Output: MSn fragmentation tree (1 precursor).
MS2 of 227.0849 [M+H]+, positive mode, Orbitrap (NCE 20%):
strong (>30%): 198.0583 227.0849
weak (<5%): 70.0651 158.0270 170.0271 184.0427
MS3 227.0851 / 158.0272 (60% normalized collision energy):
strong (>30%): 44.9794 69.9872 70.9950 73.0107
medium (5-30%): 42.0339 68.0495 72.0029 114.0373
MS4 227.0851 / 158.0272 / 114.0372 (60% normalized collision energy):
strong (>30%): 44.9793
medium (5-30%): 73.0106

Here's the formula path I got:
C10H15N2O2S+, minus C4H7N gives C6H8NO2S+, minus CO2 gives C5H8NS+
{"formula": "C10H14N2O2S", "smiles": "N1CCCC(c2nc(C)c(C(=O)O)s2)C1"}
